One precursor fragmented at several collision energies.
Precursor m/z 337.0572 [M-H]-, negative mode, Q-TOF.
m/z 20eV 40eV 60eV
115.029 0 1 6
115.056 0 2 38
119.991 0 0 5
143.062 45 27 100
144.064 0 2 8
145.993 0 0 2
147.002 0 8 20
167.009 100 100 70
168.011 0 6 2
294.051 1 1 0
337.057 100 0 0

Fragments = 167.009 C7H4FN2S-, 147.002 C7H3N2S-
Formula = C17H11FN4OS
Smiles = O=C(Nc1nc2ccc(F)cc2s1)c1c[nH]nc1-c1ccccc1
